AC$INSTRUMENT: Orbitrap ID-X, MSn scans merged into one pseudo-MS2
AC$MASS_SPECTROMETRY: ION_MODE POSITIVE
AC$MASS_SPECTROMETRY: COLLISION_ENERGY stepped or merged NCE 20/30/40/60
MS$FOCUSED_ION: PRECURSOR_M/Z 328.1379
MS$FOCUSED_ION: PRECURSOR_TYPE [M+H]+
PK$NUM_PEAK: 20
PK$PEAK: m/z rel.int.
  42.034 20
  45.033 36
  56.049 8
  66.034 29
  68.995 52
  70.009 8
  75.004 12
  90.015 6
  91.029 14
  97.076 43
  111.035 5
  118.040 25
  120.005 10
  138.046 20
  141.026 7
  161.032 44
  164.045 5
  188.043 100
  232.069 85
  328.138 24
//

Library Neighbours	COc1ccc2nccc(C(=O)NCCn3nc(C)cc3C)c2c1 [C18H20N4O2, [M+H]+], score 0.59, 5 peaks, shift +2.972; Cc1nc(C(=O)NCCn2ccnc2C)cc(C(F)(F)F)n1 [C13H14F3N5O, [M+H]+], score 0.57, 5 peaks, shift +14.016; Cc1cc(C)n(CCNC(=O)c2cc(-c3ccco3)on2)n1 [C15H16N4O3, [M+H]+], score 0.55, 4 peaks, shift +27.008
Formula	C14H16F3N5O
Fragments	232.069 C9H9F3N3O+; 188.043 C7H5F3N3+; 68.995 CF3+
Smiles	N(CCn1nc(C)cc1C)C(=O)c1cc(C(F)(F)F)nc(C)n1
